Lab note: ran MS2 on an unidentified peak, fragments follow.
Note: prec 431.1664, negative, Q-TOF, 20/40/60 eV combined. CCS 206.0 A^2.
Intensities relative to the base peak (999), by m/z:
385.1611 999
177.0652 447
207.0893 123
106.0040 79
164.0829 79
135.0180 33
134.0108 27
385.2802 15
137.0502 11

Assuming [M+HCOO]-, subtracting the adduct gives 431.1664 - 44.9982 = 386.1682 Da for the neutral.
Of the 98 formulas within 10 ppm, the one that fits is C16H21F3N6O2 (+1.0 ppm, RDBE 8).
Can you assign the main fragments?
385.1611 C16H20F3N6O2-, loss of formic acid from the adduct (CH2O2)
177.0652 C7H8F3N2-, loss of C10H14N4O4
164.0829 C8H10N3O-, loss of C9H12F3N3O3
135.0180 C4H2F3N2-, loss of C13H20N4O4
This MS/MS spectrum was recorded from FC(F)(F)c1c(C(=O)NC2CCc3nc(COC)nn3C2)cnn1C(C)C, which has the formula C16H21F3N6O2.
